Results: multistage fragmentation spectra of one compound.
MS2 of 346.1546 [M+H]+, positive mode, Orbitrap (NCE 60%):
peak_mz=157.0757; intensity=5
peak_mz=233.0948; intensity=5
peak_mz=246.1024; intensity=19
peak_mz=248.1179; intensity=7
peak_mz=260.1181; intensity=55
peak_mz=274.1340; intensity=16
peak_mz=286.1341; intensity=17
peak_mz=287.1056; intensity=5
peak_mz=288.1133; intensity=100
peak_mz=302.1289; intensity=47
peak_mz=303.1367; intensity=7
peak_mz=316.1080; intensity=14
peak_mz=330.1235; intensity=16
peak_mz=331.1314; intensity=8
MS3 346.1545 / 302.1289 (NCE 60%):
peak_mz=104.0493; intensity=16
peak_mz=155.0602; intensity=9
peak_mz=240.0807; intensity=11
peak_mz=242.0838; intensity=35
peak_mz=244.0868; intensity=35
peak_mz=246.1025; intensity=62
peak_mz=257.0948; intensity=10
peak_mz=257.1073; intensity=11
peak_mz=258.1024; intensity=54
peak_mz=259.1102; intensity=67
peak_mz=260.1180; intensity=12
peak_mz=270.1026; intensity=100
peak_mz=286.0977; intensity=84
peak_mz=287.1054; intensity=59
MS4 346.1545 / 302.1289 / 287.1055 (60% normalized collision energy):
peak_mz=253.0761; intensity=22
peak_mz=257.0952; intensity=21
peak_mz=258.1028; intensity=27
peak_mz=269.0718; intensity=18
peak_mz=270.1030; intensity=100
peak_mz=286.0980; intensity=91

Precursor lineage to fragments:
C21H20N3O2+, minus C2H4O gives C19H16N3O+, minus CH3 gives C18H13N3O+
Formula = C21H19N3O2
Smiles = CCc1c(-c2ccccc2)nc(N)c(C#N)c1-c1ccc(O)c(OC)c1
